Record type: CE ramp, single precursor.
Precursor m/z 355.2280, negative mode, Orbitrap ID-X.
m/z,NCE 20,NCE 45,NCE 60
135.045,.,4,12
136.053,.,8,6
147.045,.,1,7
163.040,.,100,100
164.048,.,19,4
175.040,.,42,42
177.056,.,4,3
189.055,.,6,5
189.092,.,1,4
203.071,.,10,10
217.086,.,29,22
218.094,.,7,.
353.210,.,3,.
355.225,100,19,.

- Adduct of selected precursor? [M-H]-
- What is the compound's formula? C23H32O3
- Connectivity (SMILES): CC(C)=CCCC(C)=CCCC(C)=CCc1c(O)cc(C)c(C=O)c1O
- What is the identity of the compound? Ilicicolin B
- Which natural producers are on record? Neonectria coccinea, Nectria selenosporii, Albatrellus ovinus
